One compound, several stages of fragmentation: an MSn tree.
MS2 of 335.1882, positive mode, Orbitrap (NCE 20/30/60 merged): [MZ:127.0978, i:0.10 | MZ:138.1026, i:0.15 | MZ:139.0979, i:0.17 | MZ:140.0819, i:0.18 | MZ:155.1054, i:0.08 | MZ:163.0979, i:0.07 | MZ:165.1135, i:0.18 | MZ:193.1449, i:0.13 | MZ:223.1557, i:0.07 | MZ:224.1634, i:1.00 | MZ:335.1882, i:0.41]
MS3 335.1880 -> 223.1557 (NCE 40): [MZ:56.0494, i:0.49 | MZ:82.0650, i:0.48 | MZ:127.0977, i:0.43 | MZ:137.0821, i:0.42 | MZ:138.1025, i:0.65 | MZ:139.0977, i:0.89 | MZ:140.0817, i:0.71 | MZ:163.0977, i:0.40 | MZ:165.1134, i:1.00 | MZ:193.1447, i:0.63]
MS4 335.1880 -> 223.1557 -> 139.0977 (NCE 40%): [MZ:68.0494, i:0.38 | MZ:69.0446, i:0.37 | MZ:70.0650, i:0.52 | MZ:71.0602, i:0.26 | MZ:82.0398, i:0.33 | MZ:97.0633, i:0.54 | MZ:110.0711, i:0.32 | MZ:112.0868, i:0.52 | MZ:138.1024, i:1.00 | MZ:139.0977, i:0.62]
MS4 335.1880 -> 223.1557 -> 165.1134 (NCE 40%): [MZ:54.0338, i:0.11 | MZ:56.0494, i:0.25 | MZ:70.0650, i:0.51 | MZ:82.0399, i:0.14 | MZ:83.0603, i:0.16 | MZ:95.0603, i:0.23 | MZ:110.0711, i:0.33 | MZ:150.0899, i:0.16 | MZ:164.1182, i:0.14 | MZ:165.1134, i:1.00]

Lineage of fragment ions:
C17H24FN4O2+ -(C6H5FO)-> C11H19N4O+ -(C5H8O)-> C6H11N4+
C17H24FN4O2+ -(C6H5FO)-> C11H19N4O+ -(C3H6O)-> C8H13N4+
Question: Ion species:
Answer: [M+H]+
Question: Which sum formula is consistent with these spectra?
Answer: C17H23FN4O2
Question: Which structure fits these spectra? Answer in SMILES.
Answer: COC1CCN(c2nnc(C(C)Oc3ccccc3F)n2C)CC1
